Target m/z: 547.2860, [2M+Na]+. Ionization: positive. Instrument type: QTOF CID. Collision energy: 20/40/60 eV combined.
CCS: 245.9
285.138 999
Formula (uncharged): C15H19FN2O
